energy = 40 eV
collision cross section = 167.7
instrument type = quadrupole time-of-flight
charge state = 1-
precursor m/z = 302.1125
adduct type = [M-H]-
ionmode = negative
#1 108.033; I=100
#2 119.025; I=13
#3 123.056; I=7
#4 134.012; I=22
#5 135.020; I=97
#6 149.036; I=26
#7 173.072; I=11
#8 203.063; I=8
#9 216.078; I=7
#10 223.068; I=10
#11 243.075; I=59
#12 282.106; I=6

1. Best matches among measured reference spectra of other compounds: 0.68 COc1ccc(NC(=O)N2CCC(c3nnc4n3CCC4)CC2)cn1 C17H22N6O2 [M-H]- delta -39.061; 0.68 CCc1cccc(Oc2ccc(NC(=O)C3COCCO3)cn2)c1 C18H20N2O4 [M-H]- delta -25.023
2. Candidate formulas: C13H16F3N3O2 (+1.0 ppm), C18H19ClFN (+2.5 ppm), C8H17ClF3N7 (+3.9 ppm), C10H17N5O6 (+6.2 ppm), C13H19F2N3OS (-6.3 ppm); 32 CHNOPSFCl formulas within 10 ppm
3. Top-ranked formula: C13H16F3N3O2
4. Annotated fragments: 243.075 C11H10F3N2O-; 135.020 C6H3N2O2-; 108.033 C5H4N2O-
5. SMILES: COc1ccc(NC(=O)N2CCCC(C(F)(F)F)C2)cn1
